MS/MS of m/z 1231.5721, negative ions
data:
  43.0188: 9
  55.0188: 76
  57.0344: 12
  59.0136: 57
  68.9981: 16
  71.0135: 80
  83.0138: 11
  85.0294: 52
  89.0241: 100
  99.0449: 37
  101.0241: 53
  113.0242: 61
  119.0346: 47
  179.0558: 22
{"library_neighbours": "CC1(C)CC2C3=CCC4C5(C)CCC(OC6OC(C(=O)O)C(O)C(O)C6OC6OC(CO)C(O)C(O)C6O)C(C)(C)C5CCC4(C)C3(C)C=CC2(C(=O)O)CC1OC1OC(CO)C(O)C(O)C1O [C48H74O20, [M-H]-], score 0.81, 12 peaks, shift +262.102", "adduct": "[M-H]-", "formula": "C59H92O27", "fragments": "113.0242 C5H5O3-, 89.0241 C3H5O3-, 71.0135 C3H3O2-, 59.0136 C2H3O2-, 55.0188 C3H3O-", "diagnostic_ions": "113.0242 = hexuronic-acid or hexose ring fragment; 59.0136 = acetate or sugar cross-ring ion", "smiles": "C1(OC2OCC(O)C(O)C2O)C(O)COC(OC2C(O)C(C(=O)O)OC(OC3CCC4(C)C(CCC5(C)C4CC=C4C6CC(C)(C)C(OC(=O)C(C)=CC)C(OC(C)=O)C6(CO)C(O)C(O)C45C)C3(C)C)C2OC2OC(CO)C(O)C(O)C2O)C1O", "instrument": "Orbitrap ID-X, MSn scans merged into one pseudo-MS2", "collision_energy": "stepped or merged NCE 20/30/40/60"}
